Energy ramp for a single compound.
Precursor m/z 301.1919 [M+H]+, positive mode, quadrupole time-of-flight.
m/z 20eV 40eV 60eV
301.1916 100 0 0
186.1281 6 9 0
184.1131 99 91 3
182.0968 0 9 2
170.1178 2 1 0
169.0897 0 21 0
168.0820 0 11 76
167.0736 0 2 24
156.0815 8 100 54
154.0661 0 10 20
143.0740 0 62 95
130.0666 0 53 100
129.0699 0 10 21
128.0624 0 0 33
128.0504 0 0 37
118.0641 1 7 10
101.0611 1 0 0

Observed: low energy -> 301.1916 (C18H25N2O2+) base peak; high energy -> 130.0666 (C9H8N+) base peak.
{"fragments": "184.1131 C13H14N+; 169.0897 C12H11N+; 168.0820 C12H10N+; 167.0736 C12H9N+; 156.0815 C11H10N+; 154.0661 C11H8N+; 143.0740 C10H9N+; 130.0666 C9H8N+", "formula": "C18H24N2O2", "smiles": "c1cccc2cc(C3CCCCN3CCCCC(=O)O)[nH]c12"}
